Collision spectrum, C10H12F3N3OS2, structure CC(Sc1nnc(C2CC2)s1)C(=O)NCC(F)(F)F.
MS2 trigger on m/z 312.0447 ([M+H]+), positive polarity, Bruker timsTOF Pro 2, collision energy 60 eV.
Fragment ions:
68.0499 476 C4H6N+
69.0341 119 C4H5O+
84.9859 70 C2HN2S+
106.0102 999 C3H2F2NO+
106.0467 191 C4H6F2N+
125.0167 127 C5H5N2S+
126.0165 80 C3H3F3NO+
126.0524 210 C4H7F3N+
CCS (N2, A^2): 164.3
